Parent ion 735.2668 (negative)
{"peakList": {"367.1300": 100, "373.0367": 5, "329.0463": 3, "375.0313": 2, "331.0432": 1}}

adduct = [2M-H]-
neutral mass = 368.1372
formula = C20H20N2O5
instrument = Bruker timsTOF Pro 2
collision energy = 20 eV
ccs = 263.9
